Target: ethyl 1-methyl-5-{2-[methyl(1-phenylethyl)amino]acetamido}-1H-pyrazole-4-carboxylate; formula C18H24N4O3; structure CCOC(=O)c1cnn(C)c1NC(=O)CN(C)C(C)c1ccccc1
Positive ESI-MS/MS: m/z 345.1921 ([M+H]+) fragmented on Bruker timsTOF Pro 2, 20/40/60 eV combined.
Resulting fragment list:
peak	Mass	Relative intensity	Annotation
1	77.039	11	C6H5+
2	79.054	11	C6H7+
3	98.072	4	C4H8N3+
4	103.055	10	C8H7+
5	105.070	100	C8H9+
6	124.051	23	C5H6N3O+
7	142.062	10	C5H8N3O2+
8	152.046	7	C6H6N3O2+
9	170.093	30	C7H12N3O2+
10	195.088	34	C8H11N4O2+
11	241.130	32	C10H17N4O3+
